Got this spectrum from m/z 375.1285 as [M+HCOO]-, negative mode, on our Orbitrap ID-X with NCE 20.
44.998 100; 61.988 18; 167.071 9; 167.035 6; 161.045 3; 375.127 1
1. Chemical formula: C15H22O8
2. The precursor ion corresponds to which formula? C16H23O10-
3. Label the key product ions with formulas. 167.071 C9H11O3-, 44.998 CHO2-
4. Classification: Organic oxygen compounds > Organooxygen compounds > Carbohydrates and carbohydrate conjugates
5. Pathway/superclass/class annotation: Shikimates and Phenylpropanoids > Phenylethanoids (C6-C2) > Phenylethanoids
6. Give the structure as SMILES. c1(OC2OC(CO)C(O)C(O)C2O)ccc(CCO)cc1OC
7. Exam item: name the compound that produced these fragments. Homovanillyl alcohol 4-O-glucoside
8. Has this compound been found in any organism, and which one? Saussurea medusa
